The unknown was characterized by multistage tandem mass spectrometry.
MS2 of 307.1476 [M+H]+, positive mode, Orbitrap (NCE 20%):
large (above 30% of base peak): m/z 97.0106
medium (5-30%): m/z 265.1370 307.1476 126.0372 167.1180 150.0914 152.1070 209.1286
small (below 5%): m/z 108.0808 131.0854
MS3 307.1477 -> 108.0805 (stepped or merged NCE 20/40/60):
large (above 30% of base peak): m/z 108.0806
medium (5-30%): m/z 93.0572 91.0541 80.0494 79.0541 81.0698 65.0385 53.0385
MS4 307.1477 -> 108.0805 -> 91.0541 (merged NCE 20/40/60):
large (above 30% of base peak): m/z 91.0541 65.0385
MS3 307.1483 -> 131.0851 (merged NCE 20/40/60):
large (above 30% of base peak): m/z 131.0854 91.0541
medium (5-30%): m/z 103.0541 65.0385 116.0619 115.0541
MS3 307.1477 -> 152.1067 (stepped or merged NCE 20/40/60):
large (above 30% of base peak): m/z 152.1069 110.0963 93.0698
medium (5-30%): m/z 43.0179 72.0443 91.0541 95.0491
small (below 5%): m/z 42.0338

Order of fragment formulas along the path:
C16H23N2O2S+ -(C9H13NO2S)-> C7H10N+ -(H3N)-> C7H7+
C16H23N2O2S+ -(C7H9NOS)-> C9H14NO+
Formula	C16H22N2O2S
Smiles	CC(=O)N1CCC2(CC1)CC2N(Cc1ccsc1)C(C)=O
